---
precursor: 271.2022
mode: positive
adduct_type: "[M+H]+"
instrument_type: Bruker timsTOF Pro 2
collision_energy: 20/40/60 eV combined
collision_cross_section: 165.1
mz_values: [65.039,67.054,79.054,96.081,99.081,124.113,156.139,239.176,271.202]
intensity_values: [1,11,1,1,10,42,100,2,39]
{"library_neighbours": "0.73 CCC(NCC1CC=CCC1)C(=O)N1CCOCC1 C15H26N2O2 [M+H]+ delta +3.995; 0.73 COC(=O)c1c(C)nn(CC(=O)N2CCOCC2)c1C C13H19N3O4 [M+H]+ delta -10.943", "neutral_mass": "270.1943", "candidate_formulas": "C14H26N2O3 (+2.1 ppm), C12H23FN6 (-7.0 ppm), C7H23FN8O2 (+7.9 ppm), C14H26F4 (-7.9 ppm)", "formula": "C14H26N2O3", "smiles": "O1CCN(C(=O)C(CC)NC2CCCC2OC)CC1"}
